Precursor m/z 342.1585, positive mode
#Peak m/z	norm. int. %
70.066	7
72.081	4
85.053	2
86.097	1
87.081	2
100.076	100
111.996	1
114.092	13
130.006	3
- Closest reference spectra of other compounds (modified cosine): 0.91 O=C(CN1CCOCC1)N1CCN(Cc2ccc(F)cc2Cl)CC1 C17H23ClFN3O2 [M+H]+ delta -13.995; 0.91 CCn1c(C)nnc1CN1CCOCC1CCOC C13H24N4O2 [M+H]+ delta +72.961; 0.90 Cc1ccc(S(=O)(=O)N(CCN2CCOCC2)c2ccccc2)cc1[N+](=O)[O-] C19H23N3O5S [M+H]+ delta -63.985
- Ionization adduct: [M+H]+
- Formulas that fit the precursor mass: C16H24ClN3O3 (+1.8 ppm), C10H25ClN7O2P (+4.8 ppm), C15H21F2N5S (+7.8 ppm), C10H22F2N7O2P (-8.3 ppm); 43 CHNOPSFCl formulas within 10 ppm
- Which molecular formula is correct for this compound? C16H24ClN3O3
- Key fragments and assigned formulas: 114.092 C6H12NO+, 100.076 C5H10NO+, 72.081 C4H10N+, 70.066 C4H8N+
- Diagnostic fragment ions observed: 100.076 = methylene-morpholinium
- Which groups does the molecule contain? amide, tertiary amine, pyridine, morpholine, aryl chloride
- SMILES: CCC(C)(COc1ncccc1Cl)NC(=O)C1COCCN1C
- Instrument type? Bruker timsTOF Pro 2
- Which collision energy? 60 eV
- CCS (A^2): 180.2
